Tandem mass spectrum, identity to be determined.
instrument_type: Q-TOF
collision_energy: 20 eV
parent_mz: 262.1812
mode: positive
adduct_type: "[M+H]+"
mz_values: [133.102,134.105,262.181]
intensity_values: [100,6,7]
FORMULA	C16H23NO2
SMILES	c1(C)cc(C)cc(C)c1CN1CCCC(C(=O)O)C1
